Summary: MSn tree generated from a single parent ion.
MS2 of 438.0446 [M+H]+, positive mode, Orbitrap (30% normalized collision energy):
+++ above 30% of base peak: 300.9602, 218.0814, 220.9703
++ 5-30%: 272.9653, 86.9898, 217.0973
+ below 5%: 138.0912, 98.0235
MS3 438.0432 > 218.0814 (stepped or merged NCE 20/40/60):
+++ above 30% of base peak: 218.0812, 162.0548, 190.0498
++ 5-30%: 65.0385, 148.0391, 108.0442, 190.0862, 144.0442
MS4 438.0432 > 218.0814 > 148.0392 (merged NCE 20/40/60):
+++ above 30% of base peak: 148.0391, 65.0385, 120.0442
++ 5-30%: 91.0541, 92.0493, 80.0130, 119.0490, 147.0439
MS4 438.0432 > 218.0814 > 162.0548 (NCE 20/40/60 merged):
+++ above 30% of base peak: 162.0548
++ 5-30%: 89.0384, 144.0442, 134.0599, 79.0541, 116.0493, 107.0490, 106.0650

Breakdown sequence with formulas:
C19H18Cl2N3O3S+ -(C7H6Cl2N2S)-> C12H12NO3+ -(C4H6O)-> C8H6NO2+
C19H18Cl2N3O3S+ -(C7H6Cl2N2S)-> C12H12NO3+ -(C3H4O)-> C9H8NO2+
Formula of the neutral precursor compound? C19H17Cl2N3O3S. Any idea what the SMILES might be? CCOc1ccc(NC(=O)C2CC(=O)N=C(Nc3ccc(Cl)c(Cl)c3)S2)cc1.
